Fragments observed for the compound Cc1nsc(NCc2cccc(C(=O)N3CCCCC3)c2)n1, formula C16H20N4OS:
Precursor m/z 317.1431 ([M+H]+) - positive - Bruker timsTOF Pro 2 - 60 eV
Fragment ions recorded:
65.0389;78
91.0549;1000
119.0498;214
121.0114;30
